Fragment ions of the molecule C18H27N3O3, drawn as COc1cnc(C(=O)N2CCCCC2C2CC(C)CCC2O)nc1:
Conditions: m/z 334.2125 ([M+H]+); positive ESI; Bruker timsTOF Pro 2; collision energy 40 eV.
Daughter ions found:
strong (>30%): 109.040 [C5H5N2O+] 137.035 [C6H5N2O2+]
medium (5-30%): 81.070 [C6H9+] 95.086 [C7H11+] 107.086 [C8H11+] 154.061 [C6H8N3O2+] 180.175 [C12H22N+] 220.109 [C11H14N3O2+]
Ion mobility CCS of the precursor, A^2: 178.5
